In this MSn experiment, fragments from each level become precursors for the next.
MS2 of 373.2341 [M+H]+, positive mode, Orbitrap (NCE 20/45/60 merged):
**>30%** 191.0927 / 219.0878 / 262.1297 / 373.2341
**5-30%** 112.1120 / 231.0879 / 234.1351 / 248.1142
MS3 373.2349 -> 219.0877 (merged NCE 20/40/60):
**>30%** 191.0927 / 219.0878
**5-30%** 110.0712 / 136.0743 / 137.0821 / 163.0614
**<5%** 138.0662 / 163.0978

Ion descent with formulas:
C19H29N6O2+ -(C9H18N2)-> C10H11N4O2+
Which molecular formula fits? C19H28N6O2
Which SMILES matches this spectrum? O=C(Nc1cnc(N2CCNCC2)nc1)C1CC(=O)N(C2CCCCC2)C1
Compound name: 1-cyclohexyl-5-oxo-N-[2-(piperazin-1-yl)pyrimidin-5-yl]pyrrolidine-3-carboxamide
